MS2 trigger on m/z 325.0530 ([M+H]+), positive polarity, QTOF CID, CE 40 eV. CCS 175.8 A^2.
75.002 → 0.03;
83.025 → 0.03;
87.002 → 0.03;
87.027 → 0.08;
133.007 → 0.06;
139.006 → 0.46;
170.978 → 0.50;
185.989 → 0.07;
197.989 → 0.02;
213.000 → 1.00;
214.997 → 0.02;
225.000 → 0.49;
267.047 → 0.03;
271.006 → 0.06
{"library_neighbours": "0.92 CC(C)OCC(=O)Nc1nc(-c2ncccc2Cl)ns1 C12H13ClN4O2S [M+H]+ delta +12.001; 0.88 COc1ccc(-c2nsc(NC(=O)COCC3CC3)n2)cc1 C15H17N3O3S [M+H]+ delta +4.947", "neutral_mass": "324.0448", "candidate_formulas": "C13H13ClN4O2S (+2.9 ppm), C11H9F5N4S (-3.3 ppm), C12H14F2O6S (-6.8 ppm), C10H14ClF5N2S (-9.0 ppm); 103 CHNOPSFCl formulas within 10 ppm", "formula": "C13H13ClN4O2S", "smiles": "O=C(COCC1CC1)Nc1nc(-c2ncccc2Cl)ns1"}
